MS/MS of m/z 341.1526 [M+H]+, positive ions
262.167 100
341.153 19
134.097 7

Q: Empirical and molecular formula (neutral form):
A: C16H24N2O4S
Q: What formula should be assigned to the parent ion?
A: C16H25N2O4S+
Q: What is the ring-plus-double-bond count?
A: 6
Q: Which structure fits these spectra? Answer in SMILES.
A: Cc1ccc(N(CC(=O)NCC2CCCO2)S(C)(=O)=O)cc1C
Q: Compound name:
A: 2-[3,4-dimethyl(methylsulfonyl)anilino]-N-(tetrahydro-2-furanylmethyl)acetamide
Q: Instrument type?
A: Orbitrap ID-X
Q: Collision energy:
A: NCE 15%
